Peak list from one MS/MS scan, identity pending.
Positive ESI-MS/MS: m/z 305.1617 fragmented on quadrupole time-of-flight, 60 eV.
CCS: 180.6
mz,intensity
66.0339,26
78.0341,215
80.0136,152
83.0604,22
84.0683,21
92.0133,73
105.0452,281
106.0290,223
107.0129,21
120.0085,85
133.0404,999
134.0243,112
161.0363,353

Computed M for [M+H]+: 305.1617 - 1.0073 = 304.1544
21 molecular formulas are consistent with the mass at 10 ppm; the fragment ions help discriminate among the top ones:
C12H21FN4O4 -0.9 ppm, 74%
C15H20N4O3 +2.9 ppm, 100%
C10H18F2N8O -9.0 ppm, 54%
Formula C15H20N4O3 matches the most product ion signal (+2.9 ppm, 8 rings plus double bonds).
Fragment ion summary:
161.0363 C8H5N2O2+, loss of C7H16N2O
133.0404 C7H5N2O+, loss of C8H16N2O2
106.0290 C6H4NO+, loss of C9H17N3O2
105.0452 C6H5N2+, loss of C9H16N2O3
78.0341 C5H4N+, loss of C10H17N3O3
Verdict: 1-(4-{3-methyl-[1,2]oxazolo[5,4-b]pyridine-5-carbonyl}piperazin-1-yl)propan-2-ol, formula C15H20N4O3, SMILES Cc1noc2ncc(C(=O)N3CCN(CC(C)O)CC3)cc12.
